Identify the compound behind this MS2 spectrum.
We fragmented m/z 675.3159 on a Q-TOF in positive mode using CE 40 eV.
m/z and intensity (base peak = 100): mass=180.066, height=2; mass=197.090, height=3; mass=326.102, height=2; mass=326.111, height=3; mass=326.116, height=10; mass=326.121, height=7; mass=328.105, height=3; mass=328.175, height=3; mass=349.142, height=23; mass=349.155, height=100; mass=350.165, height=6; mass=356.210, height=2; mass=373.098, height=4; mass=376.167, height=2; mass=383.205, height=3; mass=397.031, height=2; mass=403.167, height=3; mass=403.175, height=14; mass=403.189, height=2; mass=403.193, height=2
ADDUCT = [2M+Na]+
FORMULA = C19H22N2O3
SMILES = c1(=O)cc(O)cc(C)n1CCC(=O)NC1c2ccccc2CC1C
NAME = 3-(4-hydroxy-6-methyl-2-oxo-1,2-dihydropyridin-1-yl)-N-(2-methyl-2,3-dihydro-1H-inden-1-yl)propanamide
